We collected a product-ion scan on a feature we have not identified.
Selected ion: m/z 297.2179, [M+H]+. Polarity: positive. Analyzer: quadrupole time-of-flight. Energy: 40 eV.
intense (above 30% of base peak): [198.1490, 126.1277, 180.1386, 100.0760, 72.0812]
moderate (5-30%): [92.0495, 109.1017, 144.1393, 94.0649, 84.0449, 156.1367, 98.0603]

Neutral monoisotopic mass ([M+H]+): 297.2179 - 1.0073 = 296.2106 Da
Filtering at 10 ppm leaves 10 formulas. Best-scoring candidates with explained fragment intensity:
C9H28N8OS -0.2 ppm, 70%
C16H28N2O3 +2.1 ppm, 100%
C10H29N6O2P +5.6 ppm, 86%
C9H25FN8O2 +7.3 ppm, 86%
C16H28N2O3 was retained as the molecular formula: +2.1 ppm, RDBE 4, best fragment agreement.
Peak-by-peak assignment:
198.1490 C11H20NO2+, loss of C5H9NO
180.1386 C11H18NO+, loss of C5H11NO2
126.1277 C8H16N+, loss of C8H13NO3
100.0760 C5H10NO+, loss of C11H19NO2
72.0812 C4H10N+, loss of C12H19NO3
Output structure CC1(C)CC(O)CCN(C(=O)C2CN(C3CCOC3)C2)C1, formula C16H28N2O3.
